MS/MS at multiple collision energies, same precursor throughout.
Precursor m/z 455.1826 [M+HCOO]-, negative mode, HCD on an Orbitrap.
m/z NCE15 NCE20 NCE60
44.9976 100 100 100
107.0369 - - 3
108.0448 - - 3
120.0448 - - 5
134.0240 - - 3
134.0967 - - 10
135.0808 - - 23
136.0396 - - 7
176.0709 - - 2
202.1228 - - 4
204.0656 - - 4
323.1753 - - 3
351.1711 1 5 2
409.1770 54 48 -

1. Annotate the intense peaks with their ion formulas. 409.1770 C23H25N2O5-; 135.0808 C9H11O-; 44.9976 CHO2-
2. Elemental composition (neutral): C23H26N2O5
3. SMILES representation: C1Oc2ccc(N3CC(CNC(=O)COc4ccc(C(C)C)cc4)CC3=O)cc2O1
